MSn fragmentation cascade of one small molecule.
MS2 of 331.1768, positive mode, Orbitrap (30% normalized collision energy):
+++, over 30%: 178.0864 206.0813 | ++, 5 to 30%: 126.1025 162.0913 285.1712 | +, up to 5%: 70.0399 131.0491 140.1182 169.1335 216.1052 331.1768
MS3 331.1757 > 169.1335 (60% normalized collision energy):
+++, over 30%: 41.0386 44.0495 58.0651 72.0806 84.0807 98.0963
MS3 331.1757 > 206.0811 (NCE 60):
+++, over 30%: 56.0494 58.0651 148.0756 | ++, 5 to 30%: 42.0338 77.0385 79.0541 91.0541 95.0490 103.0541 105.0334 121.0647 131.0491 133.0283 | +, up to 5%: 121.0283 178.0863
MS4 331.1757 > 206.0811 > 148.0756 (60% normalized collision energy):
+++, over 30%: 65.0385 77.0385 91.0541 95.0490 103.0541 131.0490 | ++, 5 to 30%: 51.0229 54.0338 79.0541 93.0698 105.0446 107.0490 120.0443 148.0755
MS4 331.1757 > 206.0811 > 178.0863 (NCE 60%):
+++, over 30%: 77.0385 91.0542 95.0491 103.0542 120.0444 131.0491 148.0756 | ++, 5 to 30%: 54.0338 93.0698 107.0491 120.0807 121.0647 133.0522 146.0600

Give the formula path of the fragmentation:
C17H23N4O3+ -(C6H11N3)-> C11H12NO3+ -(C2H2O2)-> C9H10NO+
C17H23N4O3+ -(C6H11N3)-> C11H12NO3+ -(CO)-> C10H12NO2+
Q: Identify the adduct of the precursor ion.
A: [M+H]+
Q: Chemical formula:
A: C17H22N4O3
Q: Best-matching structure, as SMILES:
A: CC(C)Cn1ncnc1CN1CCOc2ccccc2C1C(=O)O
